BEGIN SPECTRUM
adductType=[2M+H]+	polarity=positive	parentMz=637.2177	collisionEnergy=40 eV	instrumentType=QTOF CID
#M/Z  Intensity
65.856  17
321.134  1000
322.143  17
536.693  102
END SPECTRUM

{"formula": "C16H18N2O3S", "rdbe": "9"}
